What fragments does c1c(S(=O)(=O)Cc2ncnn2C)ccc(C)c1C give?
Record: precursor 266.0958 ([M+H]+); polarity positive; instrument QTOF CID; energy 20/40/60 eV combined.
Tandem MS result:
77.0393 3
79.0551 4
91.0550 10
96.0562 59
97.0111 2
97.0640 77
105.0704 6
112.0510 5
125.0425 5
153.0372 100
266.0964 91
Ion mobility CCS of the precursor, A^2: 161.7
